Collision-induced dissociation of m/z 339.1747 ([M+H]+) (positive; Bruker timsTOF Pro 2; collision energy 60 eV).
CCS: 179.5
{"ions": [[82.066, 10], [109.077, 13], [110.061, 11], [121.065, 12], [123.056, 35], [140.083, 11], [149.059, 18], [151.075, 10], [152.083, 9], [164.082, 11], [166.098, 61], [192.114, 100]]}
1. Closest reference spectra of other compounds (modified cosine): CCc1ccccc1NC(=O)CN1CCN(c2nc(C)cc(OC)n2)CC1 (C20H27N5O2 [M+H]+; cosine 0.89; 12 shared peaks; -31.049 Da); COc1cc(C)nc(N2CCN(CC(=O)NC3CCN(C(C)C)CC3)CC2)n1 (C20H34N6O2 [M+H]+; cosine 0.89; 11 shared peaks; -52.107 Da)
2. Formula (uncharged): C15H20F2N6O
3. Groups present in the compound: methoxy, tertiary amine, piperazine, imidazole, pyrimidine
4. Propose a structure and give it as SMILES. COc1cc(C)nc(N2CCN(Cc3nccn3C(F)F)CC2)n1
5. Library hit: 2-(4-{[1-(difluoromethyl)-1H-imidazol-2-yl]methyl}piperazin-1-yl)-4-methoxy-6-methylpyrimidine
